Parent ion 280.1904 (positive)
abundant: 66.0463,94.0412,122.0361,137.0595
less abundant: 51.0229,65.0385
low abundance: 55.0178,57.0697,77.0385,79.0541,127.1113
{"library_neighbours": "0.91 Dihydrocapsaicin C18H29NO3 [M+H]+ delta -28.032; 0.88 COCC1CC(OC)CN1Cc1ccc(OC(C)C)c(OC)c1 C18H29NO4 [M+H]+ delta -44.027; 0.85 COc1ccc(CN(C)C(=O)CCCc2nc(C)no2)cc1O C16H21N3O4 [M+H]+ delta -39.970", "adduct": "[M+H]+", "formula": "C16H25NO3", "fragments": "137.0595 C8H9O2+, 122.0361 C7H6O2+, 94.0412 C6H6O+, 77.0385 C6H5+, 66.0463 C5H6+, 65.0385 C5H5+, 51.0229 C4H3+", "class": "Benzenoids / Phenols", "smiles": "CCCCCCCC(=O)NCc1ccc(O)c(OC)c1", "name": "N-vanillyloctanamide", "reported_from": "Capsicum annuum", "instrument": "Orbitrap ID-X, MSn scans merged into one pseudo-MS2", "collision_energy": "merged NCE 15/20/40/60"}
